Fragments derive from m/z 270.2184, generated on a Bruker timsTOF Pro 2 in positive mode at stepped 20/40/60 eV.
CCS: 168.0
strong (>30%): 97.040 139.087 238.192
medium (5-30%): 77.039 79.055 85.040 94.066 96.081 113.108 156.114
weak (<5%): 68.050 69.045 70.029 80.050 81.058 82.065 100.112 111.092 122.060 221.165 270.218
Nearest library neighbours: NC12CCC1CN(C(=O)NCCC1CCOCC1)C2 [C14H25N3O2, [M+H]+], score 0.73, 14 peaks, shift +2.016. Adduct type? [M+H]+. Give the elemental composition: C14H27N3O2. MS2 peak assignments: 238.192 C13H24N3O+; 156.114 C7H14N3O+; 139.087 C7H11N2O+; 97.040 C4H5N2O+; 96.081 C6H10N+. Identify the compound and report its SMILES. C(=O)(NCC(CC)(CC)OC)N1CC2CCC2(N)C1.
